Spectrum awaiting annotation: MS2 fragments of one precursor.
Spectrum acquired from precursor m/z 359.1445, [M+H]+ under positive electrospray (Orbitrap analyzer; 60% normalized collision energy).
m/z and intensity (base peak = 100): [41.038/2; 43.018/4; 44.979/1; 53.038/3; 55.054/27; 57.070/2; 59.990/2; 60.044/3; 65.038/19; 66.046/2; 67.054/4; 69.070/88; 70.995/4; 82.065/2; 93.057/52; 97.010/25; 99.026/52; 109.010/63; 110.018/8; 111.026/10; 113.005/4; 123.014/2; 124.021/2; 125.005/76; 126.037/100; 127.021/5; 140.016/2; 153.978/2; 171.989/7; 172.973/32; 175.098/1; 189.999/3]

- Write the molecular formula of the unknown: C16H26N2O3S2
- Suggested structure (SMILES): CC(=O)NCCc1ccc(S(=O)(=O)NC2CCCCCCC2)s1
